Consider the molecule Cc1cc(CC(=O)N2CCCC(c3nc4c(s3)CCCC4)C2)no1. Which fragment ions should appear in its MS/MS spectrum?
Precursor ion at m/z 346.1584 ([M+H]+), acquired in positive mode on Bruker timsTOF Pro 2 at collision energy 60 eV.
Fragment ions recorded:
MAJOR [30-100%]: 152.053 [C8H10NS+]	166.069 [C9H12NS+]	194.100 [C11H16NS+] | MODERATE [5-30%]: 79.055	96.045 [C5H6NO+]	124.040 [C6H6NO2+]	140.053 [C7H10NS+]	153.061 [C8H11NS+]	154.069 [C8H12NS+]	178.068 [C10H12NS+]	180.085 [C10H14NS+]	190.069 [C11H12NS+]	191.076 [C11H13NS+]	192.084 [C11H14NS+]	206.100 [C12H16NS+] | MINOR [0-5%]: 84.081 [C5H10N+]
Ion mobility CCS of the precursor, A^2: 174.8
